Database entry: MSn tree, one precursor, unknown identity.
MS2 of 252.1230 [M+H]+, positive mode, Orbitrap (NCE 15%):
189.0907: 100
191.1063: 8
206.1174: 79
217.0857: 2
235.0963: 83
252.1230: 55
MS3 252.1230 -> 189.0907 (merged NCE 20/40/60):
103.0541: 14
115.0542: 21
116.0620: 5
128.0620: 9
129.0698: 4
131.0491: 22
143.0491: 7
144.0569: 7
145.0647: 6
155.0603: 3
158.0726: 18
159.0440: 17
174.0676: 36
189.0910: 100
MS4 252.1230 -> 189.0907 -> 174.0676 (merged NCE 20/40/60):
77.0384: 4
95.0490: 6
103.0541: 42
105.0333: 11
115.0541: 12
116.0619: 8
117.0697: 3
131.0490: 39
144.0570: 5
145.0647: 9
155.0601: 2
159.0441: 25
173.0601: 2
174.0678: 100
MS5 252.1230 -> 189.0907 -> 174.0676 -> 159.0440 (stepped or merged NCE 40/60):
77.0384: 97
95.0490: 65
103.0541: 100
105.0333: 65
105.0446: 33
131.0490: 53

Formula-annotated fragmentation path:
C13H18NO4+ -(CH5NO2)-> C12H13O2+ -(CH3)-> C11H10O2+ -(CH3)-> C10H7O2+
Question: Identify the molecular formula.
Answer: C13H17NO4
Question: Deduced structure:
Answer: C1CC(N)(C(=O)O)Cc2c(OC)ccc(OC)c21
